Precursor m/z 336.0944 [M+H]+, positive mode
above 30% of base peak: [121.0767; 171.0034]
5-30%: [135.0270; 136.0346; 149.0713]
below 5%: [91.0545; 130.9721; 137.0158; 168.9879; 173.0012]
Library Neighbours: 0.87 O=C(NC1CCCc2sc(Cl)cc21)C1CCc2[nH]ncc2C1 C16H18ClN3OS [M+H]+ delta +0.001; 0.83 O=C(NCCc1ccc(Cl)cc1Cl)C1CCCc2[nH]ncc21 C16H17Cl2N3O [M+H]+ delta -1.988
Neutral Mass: 335.0859
Candidate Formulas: C12H19FN3O3PS (+0.7 ppm), C16H18ClN3OS (+3.6 ppm), C12H17NO10 (+5.6 ppm), C14H14FN5O2S (+5.7 ppm); 82 CHNOPSFCl formulas within 10 ppm
Formula: C16H18ClN3OS
Rdbe: 9
Smiles: Cc1nccc(CCC(=O)NC2CCCc3sc(Cl)cc32)n1
Instrument: Bruker timsTOF Pro 2
Collision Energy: 40 eV
Ccs: 171.1
